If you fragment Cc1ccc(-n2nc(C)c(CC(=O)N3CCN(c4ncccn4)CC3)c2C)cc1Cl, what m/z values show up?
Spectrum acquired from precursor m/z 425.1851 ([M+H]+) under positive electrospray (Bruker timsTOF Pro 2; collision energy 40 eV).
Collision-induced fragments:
strong (>30%): 233.0846
medium (5-30%): 122.0717 165.1141 261.0790
weak (<5%): 425.1851
Ion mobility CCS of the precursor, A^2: 215.8
